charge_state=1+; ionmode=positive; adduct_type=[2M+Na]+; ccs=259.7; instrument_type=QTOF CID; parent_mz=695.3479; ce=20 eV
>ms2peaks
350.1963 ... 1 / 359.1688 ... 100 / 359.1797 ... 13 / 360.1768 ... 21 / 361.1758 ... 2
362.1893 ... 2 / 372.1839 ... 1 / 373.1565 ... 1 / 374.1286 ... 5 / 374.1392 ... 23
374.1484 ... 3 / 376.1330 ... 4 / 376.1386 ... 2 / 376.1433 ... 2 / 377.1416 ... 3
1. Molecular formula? C16H24N4O4
2. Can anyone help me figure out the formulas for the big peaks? 359.1688 C16H24N4NaO4+
3. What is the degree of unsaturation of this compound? 7
